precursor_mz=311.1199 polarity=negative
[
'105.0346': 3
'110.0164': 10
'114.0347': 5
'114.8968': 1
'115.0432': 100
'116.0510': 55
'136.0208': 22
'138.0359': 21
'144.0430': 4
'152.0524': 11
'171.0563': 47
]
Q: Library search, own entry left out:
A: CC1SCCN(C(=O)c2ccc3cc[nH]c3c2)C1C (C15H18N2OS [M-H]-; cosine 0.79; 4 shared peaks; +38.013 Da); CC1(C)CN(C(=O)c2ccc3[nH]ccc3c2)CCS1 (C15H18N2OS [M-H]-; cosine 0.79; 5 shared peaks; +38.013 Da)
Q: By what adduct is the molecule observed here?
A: [M-H]-
Q: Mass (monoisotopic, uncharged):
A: 312.1274
Q: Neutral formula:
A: C18H17FN2O2
Q: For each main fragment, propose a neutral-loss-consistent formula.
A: 171.0563 C10H7N2O-, 152.0524 C8H7FNO-, 116.0510 C8H6N-, 115.0432 C8H5N-, 114.0347 C8H4N-
Q: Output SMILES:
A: COc1ccc(CN(C)C(=O)c2c[nH]c3ccccc23)cc1F
Q: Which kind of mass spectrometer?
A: Bruker timsTOF Pro 2
Q: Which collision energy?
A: 60 eV
Q: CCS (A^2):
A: 178.4
